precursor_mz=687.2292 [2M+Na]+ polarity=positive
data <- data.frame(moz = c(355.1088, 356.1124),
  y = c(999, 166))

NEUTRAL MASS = 332.1195
FORMULA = C17H20N2O3S
FRAGMENTS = 355.1088 C17H20N2NaO3S+
INSTRUMENT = Bruker timsTOF Pro 2
COLLISION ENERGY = 20 eV
CCS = 264.0
